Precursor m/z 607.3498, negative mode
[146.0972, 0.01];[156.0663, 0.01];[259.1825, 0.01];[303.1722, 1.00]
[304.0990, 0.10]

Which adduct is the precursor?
[2M-H]-
Which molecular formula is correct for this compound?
C17H24N2O3
Suggested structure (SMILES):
C(CC(C)C)(NC(=O)C1(c2cccnc2)CCCC1)C(=O)O
MS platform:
Bruker timsTOF Pro 2
Collision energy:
20/40/60 eV combined
CCS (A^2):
243.7
